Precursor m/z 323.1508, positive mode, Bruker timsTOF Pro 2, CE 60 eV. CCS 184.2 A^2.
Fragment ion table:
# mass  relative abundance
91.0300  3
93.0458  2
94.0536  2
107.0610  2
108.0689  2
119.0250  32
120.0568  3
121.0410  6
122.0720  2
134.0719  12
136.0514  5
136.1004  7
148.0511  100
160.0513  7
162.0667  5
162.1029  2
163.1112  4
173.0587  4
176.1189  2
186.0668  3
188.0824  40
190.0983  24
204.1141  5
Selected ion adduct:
[M+H]+
Computed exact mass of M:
322.1430
Composition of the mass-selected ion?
C18H19N4O2+
Which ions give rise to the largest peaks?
190.0983 C10H12N3O+; 188.0824 C10H10N3O+; 160.0513 C8H6N3O+; 148.0511 C7H6N3O+; 136.1004 C8H12N2+; 134.0719 C7H8N3+; 121.0410 C6H5N2O+; 119.0250 C6H3N2O+
Label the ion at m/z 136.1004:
C8H12N2+
Fragment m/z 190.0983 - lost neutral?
C8H7NO
MolecularFormula:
C18H18N4O2
Rings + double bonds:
12
Substructures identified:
amide; aniline nitrogen; benzene ring; pyridine; pyrrolidine
Translate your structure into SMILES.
O=C(Cc1noc2ccccc12)Nc1ccc(N2CCCC2)nc1
